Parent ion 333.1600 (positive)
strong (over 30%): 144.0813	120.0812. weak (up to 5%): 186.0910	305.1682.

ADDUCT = [M+H-NH3]+
FORMULA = C21H23N3O2
FRAGMENTS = 144.0813 C10H10N+, 120.0812 C8H10N+
SMILES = c1cccc2c(CCC(=O)NC(C)(C(N)=O)c3ccccc3)cn(C)c12
INSTRUMENT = Bruker timsTOF Pro 2
COLLISION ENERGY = 20 eV
CCS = 172.7
